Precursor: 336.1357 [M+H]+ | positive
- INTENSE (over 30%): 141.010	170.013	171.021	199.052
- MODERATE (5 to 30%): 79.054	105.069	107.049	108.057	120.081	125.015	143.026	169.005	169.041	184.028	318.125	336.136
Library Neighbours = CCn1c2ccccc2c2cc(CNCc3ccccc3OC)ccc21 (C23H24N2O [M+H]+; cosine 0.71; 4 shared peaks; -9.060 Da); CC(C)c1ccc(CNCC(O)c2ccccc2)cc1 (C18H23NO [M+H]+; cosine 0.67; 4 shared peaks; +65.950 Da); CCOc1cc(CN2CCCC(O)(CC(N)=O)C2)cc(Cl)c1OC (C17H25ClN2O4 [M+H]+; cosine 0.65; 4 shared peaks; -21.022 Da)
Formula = C18H22ClNO3
Fragments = 318.125 C18H21ClNO2+, 199.052 C10H12ClO2+, 171.021 C8H8ClO2+, 170.013 C8H7ClO2+, 169.041 C9H10ClO+, 169.005 C8H6ClO2+, 143.026 C7H8ClO+, 141.010 C7H6ClO+
Smiles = CCOc1c(CNCC(O)c2ccccc2)cc(Cl)cc1OC
Instrument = Orbitrap ID-X
Collision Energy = merged NCE 20/30/60
